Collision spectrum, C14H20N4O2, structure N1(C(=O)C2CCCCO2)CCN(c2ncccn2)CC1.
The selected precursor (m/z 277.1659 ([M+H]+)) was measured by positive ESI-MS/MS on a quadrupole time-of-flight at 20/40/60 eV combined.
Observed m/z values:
# Major [over 30%]
85.066 165.114 277.167
# Moderate [5 to 30%]
122.072 249.172
# Minor [up to 5%]
148.087
